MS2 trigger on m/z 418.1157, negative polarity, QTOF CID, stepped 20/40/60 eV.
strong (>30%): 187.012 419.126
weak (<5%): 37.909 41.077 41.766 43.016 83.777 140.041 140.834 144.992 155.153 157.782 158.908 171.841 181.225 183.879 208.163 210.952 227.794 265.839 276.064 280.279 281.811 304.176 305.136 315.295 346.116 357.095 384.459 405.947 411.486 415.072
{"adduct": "[M-H]-", "candidate_formulas": "C19H19F2N5O2S (+0.5 ppm), C13H27ClN3O8P (+1.3 ppm), C17H24F2N3O3PS (-3.4 ppm), C13H22ClN9O3S (-6.0 ppm); 189 CHNOPSFCl formulas within 10 ppm", "formula": "C19H19F2N5O2S", "precursor_ion": "C19H18F2N5O2S-", "smiles": "Cn1nc(C(F)F)c2cc(C(=O)NC3CCN(c4ccccc4C(N)=O)C3)sc21"}
